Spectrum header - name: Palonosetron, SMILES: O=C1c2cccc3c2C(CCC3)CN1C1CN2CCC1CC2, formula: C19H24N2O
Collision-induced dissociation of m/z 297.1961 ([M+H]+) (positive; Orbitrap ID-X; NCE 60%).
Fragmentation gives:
42.034 6 C2H4N+
54.034 3 C3H4N+
55.054 15 C4H7+
56.049 15 C3H6N+
67.054 4 C5H7+
68.049 14 C4H6N+
69.057 6 C4H7N+
79.054 10 C6H7+
81.070 33 C6H9+
82.065 44 C5H8N+
91.054 4 C7H7+
93.070 8 C7H9+
95.073 6 C6H9N+
108.081 5 C7H10N+
110.096 100 C7H12N+
145.101 6 C11H13+
170.096 5 C12H12N+
188.107 16 C12H14NO+
200.107 6 C13H14NO+
297.197 9 C19H25N2O+
